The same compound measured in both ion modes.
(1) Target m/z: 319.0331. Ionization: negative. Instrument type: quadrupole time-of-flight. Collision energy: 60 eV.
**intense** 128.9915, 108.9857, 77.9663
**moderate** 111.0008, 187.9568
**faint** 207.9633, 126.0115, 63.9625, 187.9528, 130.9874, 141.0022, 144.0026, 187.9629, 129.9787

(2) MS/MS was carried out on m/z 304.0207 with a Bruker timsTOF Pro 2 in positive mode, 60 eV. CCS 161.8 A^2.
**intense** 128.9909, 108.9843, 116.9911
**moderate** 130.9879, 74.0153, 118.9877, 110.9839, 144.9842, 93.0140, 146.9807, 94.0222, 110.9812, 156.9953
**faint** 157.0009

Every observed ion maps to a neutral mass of 320.0404 from 319.0331 as [M-H]-, 320.0400 from 304.0207 as [M+H-NH3]+.
What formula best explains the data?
C12H14ClFN2O3S
Major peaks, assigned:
from the [M+H-NH3]+ precursor, 128.9909 C6H3ClF+, 108.9843 C6H2Cl+, 94.0222 C6H3F+, 93.0140 C6H2F+, 74.0153 C6H2+
Can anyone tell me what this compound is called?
2-{1-[(4-chloro-2-fluorobenzenesulfonamido)methyl]cyclopropyl}acetamide
Top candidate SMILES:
NC(=O)CC1(CNS(=O)(=O)c2ccc(Cl)cc2F)CC1
